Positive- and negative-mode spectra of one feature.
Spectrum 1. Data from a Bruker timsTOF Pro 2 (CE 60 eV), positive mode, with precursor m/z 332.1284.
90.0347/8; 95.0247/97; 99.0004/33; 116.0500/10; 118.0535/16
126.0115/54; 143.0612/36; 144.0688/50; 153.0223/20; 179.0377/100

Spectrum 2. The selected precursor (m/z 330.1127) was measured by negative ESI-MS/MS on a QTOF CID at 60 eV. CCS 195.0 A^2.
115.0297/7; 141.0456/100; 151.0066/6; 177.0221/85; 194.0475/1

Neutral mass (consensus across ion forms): 331.1211 from 332.1284 as [M+H]+; 331.1200 from 330.1127 as [M-H]-
Formula	C16H18ClN5O
Fragments	from the [M+H]+ precursor, 179.0377 C9H8ClN2+, 153.0223 C7H6ClN2+, 144.0688 C9H8N2+, 143.0612 C9H7N2+, 95.0247 C4H3N2O+
Smiles	CC(NC(=O)c1ccnn1C(C)C)c1nc2cc(Cl)ccc2[nH]1
